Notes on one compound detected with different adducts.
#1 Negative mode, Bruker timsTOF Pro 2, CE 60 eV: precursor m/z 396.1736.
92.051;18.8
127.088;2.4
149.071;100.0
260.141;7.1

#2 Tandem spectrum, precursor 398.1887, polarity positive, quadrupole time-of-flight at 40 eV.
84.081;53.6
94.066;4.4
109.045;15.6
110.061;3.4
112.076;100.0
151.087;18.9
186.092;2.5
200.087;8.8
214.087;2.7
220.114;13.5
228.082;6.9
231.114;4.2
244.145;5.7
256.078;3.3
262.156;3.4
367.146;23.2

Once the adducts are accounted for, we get 397.1809 from 396.1736 as [M-H]-; 397.1814 from 398.1887 as [M+H]+.
Elemental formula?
C22H24FN3O3
Product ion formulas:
from the [M+H]+ precursor, 367.146 C21H20FN2O3+; 151.087 C8H11N2O+; 112.076 C6H10NO+; 109.045 C7H6F+; 84.081 C5H10N+
Propose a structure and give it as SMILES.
C1(C(=O)Nc2cccc(C(=O)NC)c2)CCCN(C(=O)Cc2ccc(F)cc2)C1
Putative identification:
1-[2-(4-fluorophenyl)acetyl]-N-[3-(methylcarbamoyl)phenyl]piperidine-3-carboxamide
